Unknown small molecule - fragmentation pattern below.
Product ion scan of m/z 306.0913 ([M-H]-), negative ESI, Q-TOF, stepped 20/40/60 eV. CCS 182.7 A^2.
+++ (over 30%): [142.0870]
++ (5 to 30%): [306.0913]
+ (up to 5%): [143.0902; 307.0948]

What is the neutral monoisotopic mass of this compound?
307.0991
Precursor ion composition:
C14H16N3O3S-
Main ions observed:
142.0870 C7H12NO2-
Determine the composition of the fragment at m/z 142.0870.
C7H12NO2-
Precursor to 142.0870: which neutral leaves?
C7H4N2OS
Empirical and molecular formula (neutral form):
C14H17N3O3S
Unsaturation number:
8
List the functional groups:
carboxylic acid, amide, imidazole, thiazole
Annotated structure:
O=C(Cc1cn2ccsc2n1)NC1(C(=O)O)CCCCC1
Which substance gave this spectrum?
1-(2-{imidazo[2,1-b][1,3]thiazol-6-yl}acetamido)cyclohexane-1-carboxylic acid
